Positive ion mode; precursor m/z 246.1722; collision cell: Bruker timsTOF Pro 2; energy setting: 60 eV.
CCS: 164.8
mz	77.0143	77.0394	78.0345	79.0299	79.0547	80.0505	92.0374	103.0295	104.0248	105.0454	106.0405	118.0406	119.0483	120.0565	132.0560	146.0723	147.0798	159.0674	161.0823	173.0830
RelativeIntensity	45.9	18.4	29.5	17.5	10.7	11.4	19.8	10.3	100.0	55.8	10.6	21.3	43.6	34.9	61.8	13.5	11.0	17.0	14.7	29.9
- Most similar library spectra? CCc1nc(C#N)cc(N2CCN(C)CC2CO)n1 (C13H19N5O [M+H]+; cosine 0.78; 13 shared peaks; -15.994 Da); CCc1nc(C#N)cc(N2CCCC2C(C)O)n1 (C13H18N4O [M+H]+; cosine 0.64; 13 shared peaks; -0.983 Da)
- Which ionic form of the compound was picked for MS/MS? [M+H]+
- Neutral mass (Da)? 245.1640
- Neutral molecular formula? C13H19N5
- The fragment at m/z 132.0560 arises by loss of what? C6H14N2
- Annotation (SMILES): CCc1nc(C#N)cc(N2CC(C)NC(C)C2)n1
